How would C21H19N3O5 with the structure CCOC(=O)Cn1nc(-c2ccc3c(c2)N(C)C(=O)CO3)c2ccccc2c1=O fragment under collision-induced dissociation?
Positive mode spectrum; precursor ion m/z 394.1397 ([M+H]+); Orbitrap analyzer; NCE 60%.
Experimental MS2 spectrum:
116.0496 0.29 = C8H6N+
130.0289 1.00 = C8H4NO+
134.0602 0.08 = C8H8NO+
204.0532 0.15 = C10H8N2O3+
221.0713 0.14 = C14H9N2O+
233.0712 0.13 = C15H9N2O+
235.0867 0.16 = C15H11N2O+
249.0659 0.12 = C15H9N2O2+
262.0977 0.08 = C16H12N3O+
263.0816 0.29 = C16H11N2O2+
276.0773 0.07 = C16H10N3O2+
277.0956 0.08
278.0928 0.30 = C16H12N3O2+
290.0928 0.10 = C17H12N3O2+
308.1035 0.07 = C17H14N3O3+
320.1033 0.51 = C18H14N3O3+
